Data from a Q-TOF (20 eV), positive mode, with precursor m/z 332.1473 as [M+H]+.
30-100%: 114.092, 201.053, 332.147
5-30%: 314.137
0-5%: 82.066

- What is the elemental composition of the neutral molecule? C16H20F3NO3
- Key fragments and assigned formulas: 314.137 C16H19F3NO2+; 201.053 C10H8F3O+; 114.092 C6H12NO+
- Rings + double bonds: 6
- Key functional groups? amide, alcohol, methoxy, benzene ring, pyrrolidine, trifluoromethyl
- Enter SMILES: COC1CC(CO)N(C(=O)c2ccc(CCC(F)(F)F)cc2)C1
